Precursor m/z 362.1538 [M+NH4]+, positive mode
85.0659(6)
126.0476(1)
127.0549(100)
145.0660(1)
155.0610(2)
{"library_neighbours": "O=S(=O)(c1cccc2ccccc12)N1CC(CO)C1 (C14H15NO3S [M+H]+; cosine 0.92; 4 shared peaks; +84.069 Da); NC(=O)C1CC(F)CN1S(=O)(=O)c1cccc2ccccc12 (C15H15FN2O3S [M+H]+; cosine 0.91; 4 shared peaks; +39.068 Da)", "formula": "C18H20N2O3S", "fragments": "127.0549 C10H7+; 85.0659 C5H9O+", "smiles": "N#CCCN(C1CCOCC1)S(=O)(=O)c1ccc2ccccc2c1", "name": "N-(2-cyanoethyl)-N-(oxan-4-yl)naphthalene-2-sulfonamide", "instrument": "Bruker timsTOF Pro 2", "collision_energy": "60 eV", "ccs": "186.8"}
